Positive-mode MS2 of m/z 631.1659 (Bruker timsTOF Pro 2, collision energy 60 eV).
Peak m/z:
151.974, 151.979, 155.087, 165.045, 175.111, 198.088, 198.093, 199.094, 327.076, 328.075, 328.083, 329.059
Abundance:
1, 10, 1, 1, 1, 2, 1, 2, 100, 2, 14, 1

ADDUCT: [2M+Na]+
FORMULA: C15H16N2O3S
PRECURSOR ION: C30H32N4NaO6S2+
RDBE: 9
GROUPS: carboxylic acid; amide; benzene ring; thiazole
SMILES: CCC(CNC(=O)c1cscn1)(C(=O)O)c1ccccc1
